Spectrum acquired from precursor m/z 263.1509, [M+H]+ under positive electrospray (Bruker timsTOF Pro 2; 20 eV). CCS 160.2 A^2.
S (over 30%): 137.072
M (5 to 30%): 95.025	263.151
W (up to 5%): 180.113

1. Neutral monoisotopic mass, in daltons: 262.1430
2. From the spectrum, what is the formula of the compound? C13H18N4O2
3. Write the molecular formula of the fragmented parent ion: C13H19N4O2+
4. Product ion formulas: 137.072 C7H9N2O+, 95.025 C4H3N2O+
5. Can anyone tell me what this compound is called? N-methyl-N-[(5-methyl-1,2-oxazol-3-yl)methyl]-1-(propan-2-yl)-1H-pyrazole-3-carboxamide
6. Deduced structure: C(c1cc(C)on1)N(C)C(=O)c1ccn(C(C)C)n1
